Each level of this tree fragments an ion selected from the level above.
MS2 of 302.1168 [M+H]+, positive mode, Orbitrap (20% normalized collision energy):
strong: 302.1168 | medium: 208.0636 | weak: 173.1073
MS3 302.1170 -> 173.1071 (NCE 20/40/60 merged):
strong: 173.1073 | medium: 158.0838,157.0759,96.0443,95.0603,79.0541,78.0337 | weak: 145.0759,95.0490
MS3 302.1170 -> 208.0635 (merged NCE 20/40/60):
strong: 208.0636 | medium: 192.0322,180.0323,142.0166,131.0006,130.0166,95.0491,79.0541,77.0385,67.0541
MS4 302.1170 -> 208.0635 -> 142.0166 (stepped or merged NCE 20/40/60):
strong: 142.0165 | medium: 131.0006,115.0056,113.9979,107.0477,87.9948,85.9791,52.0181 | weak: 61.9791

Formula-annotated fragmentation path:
C15H17ClN5+ -(C4H4ClN3)-> C11H13N2+
C15H17ClN5+ -(C5H6N2)-> C10H11ClN3+ -(C5H6)-> C5H5ClN3+
{"formula": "C15H16ClN5", "smiles": "Clc1cnc(N2CCC3CN(c4ccccn4)CC32)nc1"}
